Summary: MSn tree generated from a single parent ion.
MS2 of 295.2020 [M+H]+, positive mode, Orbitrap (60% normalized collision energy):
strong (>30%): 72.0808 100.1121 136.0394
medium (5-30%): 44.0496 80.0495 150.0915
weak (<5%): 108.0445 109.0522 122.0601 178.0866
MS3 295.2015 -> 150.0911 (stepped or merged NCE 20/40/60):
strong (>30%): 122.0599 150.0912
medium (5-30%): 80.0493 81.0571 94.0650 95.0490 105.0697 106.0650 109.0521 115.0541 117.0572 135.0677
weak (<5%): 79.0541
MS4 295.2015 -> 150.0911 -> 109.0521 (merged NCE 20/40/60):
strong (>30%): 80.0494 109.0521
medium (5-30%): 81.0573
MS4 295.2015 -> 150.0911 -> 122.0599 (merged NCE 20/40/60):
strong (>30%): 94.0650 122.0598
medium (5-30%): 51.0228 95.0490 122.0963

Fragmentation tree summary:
C16H27N2O3+ -(C7H15NO2)-> C9H12NO+ -(C3H5)-> C6H7NO+
C16H27N2O3+ -(C7H15NO2)-> C9H12NO+ -(C2H4)-> C7H8NO+
Question: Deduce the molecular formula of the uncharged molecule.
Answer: C16H26N2O3
Question: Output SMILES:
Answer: CCCOc1cc(N)ccc1C(=O)OCCN(CC)CC
Question: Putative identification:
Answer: Propoxycaine
